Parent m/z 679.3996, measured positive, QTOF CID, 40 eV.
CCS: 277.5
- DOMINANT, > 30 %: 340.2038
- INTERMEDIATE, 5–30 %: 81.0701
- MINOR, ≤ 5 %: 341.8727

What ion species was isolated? [2M+H]+. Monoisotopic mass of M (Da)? 339.1947. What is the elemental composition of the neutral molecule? C20H25N3O2. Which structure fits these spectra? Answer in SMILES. O=C(NC1CCC(Oc2ccccc2)CC1)c1cc2n(n1)CCCC2.
